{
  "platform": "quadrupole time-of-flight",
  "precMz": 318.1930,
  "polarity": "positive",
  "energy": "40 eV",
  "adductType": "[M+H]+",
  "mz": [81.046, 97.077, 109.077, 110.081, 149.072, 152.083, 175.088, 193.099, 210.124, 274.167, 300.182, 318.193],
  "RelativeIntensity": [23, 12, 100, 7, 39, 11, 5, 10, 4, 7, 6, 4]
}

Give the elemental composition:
C16H23N5O2
Predicted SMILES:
CCn1cncc1CNC(=O)c1c2c(nn1C)C(C)OC(C)C2
